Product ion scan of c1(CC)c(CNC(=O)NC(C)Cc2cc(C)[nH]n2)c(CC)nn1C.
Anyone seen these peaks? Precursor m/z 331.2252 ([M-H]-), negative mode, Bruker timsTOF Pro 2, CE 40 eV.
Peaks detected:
mid, 5-30%: 121.077 [C7H9N2-]. high, above 30% of base peak: 95.062 [C5H7N2-], 138.104 [C7H12N3-].
